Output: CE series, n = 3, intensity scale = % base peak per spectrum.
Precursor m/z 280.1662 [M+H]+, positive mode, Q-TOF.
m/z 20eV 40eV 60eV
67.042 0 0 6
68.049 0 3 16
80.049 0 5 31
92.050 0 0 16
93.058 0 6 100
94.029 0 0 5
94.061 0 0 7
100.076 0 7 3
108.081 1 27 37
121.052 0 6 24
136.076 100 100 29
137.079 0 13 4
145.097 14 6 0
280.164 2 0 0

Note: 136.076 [C8H10NO+] is the top peak at low CE, replaced by 93.058 [C6H7N+] once the energy is high.
formula: C14H21N3O3
smiles: CC(C)c1[nH]ccc1C(=O)N1CCCC(O)(C(N)=O)C1
name: 3-hydroxy-1-[2-(propan-2-yl)-1H-pyrrole-3-carbonyl]piperidine-3-carboxamide
